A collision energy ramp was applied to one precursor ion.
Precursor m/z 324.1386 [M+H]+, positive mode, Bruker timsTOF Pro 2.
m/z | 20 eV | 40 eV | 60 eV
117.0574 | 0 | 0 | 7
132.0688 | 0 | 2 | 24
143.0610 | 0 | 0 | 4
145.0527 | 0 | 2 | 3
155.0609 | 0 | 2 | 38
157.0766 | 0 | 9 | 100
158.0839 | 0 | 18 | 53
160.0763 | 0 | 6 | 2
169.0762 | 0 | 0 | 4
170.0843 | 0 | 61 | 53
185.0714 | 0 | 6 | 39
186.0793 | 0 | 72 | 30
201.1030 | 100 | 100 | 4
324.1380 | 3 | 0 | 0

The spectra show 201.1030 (C12H13N2O+) as the strongest signal at low energy, with 157.0766 (C10H9N2+) taking its place at high energy.
What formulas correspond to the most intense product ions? 201.1030 C12H13N2O+; 186.0793 C11H10N2O+; 185.0714 C11H9N2O+; 158.0839 C10H10N2+; 157.0766 C10H9N2+; 155.0609 C10H7N2+
Best-fit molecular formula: C15H21N3O3S
SMILES: CCCS(=O)(=O)NC(c1ccc(OC)cc1)c1nccn1C
